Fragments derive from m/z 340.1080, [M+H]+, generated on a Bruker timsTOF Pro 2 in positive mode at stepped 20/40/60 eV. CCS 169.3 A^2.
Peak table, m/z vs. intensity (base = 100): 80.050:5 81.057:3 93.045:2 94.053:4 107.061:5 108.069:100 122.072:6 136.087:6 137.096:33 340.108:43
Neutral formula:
C13H17N5O4S
Enter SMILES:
CN(C)c1ncccc1NS(=O)(=O)c1cn(C)c(=O)n(C)c1=O
